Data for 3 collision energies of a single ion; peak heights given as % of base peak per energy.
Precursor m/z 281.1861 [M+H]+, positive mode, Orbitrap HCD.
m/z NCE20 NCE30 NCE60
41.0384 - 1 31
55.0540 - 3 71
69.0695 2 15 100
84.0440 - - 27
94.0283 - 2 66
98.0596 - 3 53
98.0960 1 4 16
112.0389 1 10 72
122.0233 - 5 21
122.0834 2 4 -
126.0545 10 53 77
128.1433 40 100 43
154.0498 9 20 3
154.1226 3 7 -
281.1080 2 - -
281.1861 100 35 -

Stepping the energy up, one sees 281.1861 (C15H25N2O3+) lose its lead to 69.0695 (C5H9+).
1. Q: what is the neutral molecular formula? C15H24N2O3
2. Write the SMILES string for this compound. CCC1CCCN(C(=O)CCc2cc(OC)no2)CC1
